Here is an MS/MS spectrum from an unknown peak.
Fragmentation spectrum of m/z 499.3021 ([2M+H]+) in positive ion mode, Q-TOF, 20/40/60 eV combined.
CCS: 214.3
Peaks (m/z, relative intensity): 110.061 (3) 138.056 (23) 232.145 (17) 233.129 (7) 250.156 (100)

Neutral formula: C13H19N3O2
Canonical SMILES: Cc1cc(CCC(=O)N2CC3CCC3(N)C2)no1
Annotated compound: rac-1-[(1R,5S)-1-amino-3-azabicyclo[3.2.0]heptan-3-yl]-3-(5-methyl-1,2-oxazol-3-yl)propan-1-one
